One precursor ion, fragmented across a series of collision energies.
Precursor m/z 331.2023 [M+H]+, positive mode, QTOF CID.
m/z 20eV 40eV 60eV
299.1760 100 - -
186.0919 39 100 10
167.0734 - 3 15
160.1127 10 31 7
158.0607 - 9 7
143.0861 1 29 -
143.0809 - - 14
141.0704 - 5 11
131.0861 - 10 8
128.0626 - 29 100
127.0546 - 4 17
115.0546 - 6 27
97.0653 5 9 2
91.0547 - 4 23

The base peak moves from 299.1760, C18H23N2O2+, at the lowest energy to 128.0626, C10H8+, at the highest.
What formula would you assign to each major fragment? 299.1760 C18H23N2O2+; 186.0919 C12H12NO+; 167.0734 C12H9N+; 160.1127 C11H14N+; 143.0861 C11H11+; 143.0809 C6H11N2O2+; 141.0704 C11H9+; 131.0861 C10H11+. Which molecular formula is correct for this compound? C19H26N2O3. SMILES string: COC1(CNC(=O)N2CCC=C(c3ccccc3)C2)CCOCC1.
